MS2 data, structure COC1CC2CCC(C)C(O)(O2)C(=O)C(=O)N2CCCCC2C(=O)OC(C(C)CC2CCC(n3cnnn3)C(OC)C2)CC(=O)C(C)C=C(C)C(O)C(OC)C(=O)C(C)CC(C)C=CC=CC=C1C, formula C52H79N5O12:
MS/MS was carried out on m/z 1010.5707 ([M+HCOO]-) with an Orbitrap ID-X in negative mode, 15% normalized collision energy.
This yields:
|mz|norm. int.|
|:-:|:-:|
|373.223|100|
|546.345|22|
|964.564|29|
